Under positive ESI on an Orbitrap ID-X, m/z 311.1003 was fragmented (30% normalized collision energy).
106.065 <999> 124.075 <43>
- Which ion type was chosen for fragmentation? [M+H]+
- Elemental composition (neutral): C15H13F3N2O2
- MS2 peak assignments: 124.075 C7H10NO+, 106.065 C7H8N+
- List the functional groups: carbamate, benzene ring, pyridine, trifluoromethyl
- Suggested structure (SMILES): O=C(Nc1cccc(C(F)(F)F)c1)OCCc1ccccn1
- Which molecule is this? 2-(2-pyridinyl)ethyl 3-(trifluoromethyl)phenylcarbamate
